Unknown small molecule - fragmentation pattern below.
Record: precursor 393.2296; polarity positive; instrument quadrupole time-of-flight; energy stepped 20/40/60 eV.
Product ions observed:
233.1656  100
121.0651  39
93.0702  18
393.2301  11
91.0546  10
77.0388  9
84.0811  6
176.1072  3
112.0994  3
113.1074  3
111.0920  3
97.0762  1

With [M+H]+ as the ion type, we get M = 393.2296 - 1.0073 = 392.2223.
Elemental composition C23H28N4O2 (+2.8 ppm, RDBE 12), picked from 54 formulas within 10 ppm.
Given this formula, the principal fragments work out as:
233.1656 C14H21N2O+, loss of C9H8N2O
121.0651 C8H9O+, loss of C15H20N4O
93.0702 C7H9+, loss of C16H20N4O2
91.0546 C7H7+, loss of C16H22N4O2; benzyl/tropylium
84.0811 C5H10N+, loss of C18H19N3O2
77.0388 C6H5+, loss of C17H24N4O2; phenyl
Substructure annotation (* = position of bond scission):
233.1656 *C(C)N1CCN(Cc2ccc(CO)cc2)CC1
121.0651 *Cc1ccc(CO)cc1
93.0702 *c1ccc(C)cc1
91.0546 *c1ccc(C)cc1
The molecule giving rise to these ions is Cc1ccc(-c2noc(C(C)N3CCN(Cc4ccc(CO)cc4)CC3)n2)cc1 (C23H28N4O2).
